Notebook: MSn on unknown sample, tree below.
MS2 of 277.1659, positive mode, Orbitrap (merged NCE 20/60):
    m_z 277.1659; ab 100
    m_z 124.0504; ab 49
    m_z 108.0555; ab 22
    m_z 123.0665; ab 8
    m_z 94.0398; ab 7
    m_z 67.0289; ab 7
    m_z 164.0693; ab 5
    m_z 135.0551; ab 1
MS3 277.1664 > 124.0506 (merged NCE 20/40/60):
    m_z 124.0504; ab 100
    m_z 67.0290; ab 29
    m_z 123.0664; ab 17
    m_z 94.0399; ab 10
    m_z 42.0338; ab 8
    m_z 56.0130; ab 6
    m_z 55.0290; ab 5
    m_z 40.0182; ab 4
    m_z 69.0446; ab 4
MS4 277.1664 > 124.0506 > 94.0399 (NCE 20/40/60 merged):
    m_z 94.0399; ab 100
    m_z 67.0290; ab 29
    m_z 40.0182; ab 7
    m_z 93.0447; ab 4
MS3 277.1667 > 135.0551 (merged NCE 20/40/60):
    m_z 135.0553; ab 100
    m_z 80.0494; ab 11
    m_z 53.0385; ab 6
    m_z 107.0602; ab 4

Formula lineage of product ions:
C14H21N4O2+ -(C7H14N2O)-> C7H7N2O+
- Which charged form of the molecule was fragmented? [M+H]+
- What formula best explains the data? C14H20N4O2
- Tentative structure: CCC1CC(Cc2nc(-c3cncn3C)no2)CCO1
